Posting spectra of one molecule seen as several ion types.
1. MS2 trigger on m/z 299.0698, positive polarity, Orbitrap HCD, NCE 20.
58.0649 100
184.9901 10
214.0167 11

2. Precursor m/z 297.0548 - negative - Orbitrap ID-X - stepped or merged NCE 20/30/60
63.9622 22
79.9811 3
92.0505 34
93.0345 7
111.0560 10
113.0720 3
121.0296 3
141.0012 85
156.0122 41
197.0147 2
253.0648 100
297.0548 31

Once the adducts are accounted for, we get 298.0625 from 299.0698 as [M+H]+; 298.0621 from 297.0548 as [M-H]-.
Question: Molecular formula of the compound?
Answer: C12H14N2O5S
Question: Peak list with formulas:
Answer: from the [M-H]- precursor, 253.0648 C11H13N2O3S-, 156.0122 C6H6NO2S-, 141.0012 C6H5O2S-, 111.0560 C5H7N2O-, 63.9622 O2S-
Question: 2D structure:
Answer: O=C(CNS(=O)(=O)c1ccc(C(=O)O)cc1)NC1CC1
